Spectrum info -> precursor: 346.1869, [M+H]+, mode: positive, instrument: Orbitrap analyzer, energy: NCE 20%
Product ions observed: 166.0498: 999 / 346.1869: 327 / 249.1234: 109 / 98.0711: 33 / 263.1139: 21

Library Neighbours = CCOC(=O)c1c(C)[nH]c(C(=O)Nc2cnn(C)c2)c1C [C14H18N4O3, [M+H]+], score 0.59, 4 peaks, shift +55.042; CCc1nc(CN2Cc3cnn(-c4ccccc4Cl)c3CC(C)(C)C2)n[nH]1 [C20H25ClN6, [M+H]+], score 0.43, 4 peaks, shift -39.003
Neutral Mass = 345.1801
Formula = C17H23N5O3
Name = 3-[2-(4-ETHYL-4H-1,2,4-TRIAZOL-3-YL)PIPERIDINE-1-CARBONYL]-2,6-DIMETHOXYPYRIDINE
Smiles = CCn1cnnc1C1CCCCN1C(=O)c1ccc(OC)nc1OC
